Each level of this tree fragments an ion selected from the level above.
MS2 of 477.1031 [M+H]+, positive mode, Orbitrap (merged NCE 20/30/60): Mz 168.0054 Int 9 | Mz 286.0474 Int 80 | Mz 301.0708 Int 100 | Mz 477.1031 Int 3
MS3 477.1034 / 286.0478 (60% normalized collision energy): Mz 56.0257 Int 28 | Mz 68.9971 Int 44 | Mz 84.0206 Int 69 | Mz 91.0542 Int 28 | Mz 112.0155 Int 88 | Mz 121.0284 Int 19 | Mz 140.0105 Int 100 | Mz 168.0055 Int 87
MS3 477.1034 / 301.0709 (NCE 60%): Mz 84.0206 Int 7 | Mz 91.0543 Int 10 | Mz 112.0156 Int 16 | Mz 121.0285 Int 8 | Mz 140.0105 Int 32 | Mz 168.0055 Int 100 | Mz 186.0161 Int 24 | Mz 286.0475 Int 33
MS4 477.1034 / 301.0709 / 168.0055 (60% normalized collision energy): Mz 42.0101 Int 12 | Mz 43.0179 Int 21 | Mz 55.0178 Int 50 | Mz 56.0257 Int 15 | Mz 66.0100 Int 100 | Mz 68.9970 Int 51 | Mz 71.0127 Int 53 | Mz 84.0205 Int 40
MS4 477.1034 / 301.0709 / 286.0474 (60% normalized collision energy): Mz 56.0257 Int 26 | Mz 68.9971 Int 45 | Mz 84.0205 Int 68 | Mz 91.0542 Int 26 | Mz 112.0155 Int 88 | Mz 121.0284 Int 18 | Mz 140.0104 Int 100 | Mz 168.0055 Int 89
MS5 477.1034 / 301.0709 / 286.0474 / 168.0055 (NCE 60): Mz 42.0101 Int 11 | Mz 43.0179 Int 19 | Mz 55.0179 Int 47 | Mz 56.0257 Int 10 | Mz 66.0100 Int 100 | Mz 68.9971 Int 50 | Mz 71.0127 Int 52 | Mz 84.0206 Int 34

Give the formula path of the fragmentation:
C22H21O12+, minus C7H11O6 gives C15H10O6+
C22H21O12+, minus C6H8O6 gives C16H13O6+, minus CH3 gives C15H10O6+
What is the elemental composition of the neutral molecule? C22H20O12
Assigned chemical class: Flavonoids / Flavonoid glycosides
Structure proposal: COc1c(OC2OC(C(=O)O)C(O)C(O)C2O)cc2oc(-c3ccccc3O)cc(=O)c2c1O
